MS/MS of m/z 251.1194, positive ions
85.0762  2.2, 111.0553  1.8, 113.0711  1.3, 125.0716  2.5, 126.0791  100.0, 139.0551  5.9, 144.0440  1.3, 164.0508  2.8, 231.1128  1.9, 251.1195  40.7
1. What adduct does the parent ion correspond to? [M+H]+
2. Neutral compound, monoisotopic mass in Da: 250.1118
3. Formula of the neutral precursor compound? C13H15FN2O2
4. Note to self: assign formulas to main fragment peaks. 139.0551 C8H8FO+; 126.0791 C6H10N2O+
5. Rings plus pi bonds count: 7
6. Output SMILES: Cc1cc(F)ccc1OCc1nnc(C(C)C)o1
7. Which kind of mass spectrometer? Bruker timsTOF Pro 2
8. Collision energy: 20 eV
9. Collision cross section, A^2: 159.4
